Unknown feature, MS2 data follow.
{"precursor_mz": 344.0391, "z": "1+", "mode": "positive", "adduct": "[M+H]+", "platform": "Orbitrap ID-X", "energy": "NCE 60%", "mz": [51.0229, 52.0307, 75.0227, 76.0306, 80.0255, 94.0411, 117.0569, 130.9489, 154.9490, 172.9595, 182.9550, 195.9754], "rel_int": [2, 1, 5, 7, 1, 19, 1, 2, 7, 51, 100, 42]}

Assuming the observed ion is [M+H]+, M is 344.0391 - 1.0073 = 343.0318 Da.
Allowing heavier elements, C16H14BrN3O fits at -0.6 ppm (RDBE 11).
Consistent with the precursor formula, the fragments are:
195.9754 C8H7BrN+, loss of C8H8N2O
154.9490 C6H4Br+, loss of C10H11N3O
76.0306 C6H4+, loss of C10H11BrN3O
75.0227 C6H3+, loss of C10H12BrN3O
Explained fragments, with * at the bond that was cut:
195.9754 *N=C(C)c1ccc(Br)cc1
154.9490 *c1ccc(Br)cc1
76.0306 *c1ccc(*)cc1
75.0227 *c1ccc(*)cc1
The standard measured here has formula C16H14BrN3O and structure C(C)(=Nn1c(C)cc(C)c(C#N)c1=O)c1ccc(Br)cc1.
